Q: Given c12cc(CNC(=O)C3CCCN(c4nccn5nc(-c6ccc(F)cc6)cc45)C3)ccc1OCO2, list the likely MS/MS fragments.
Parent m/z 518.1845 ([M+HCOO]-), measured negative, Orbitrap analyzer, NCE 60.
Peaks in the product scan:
- (44.998,100)
- (121.029,3)
- (148.040,5)
- (227.073,43)
- (232.097,20)
- (253.089,21)
- (295.136,38)
